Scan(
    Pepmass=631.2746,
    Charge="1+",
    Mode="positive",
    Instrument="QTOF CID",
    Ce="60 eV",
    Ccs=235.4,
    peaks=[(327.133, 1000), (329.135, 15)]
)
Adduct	[2M+Na]+
Formula	C16H20N2O4
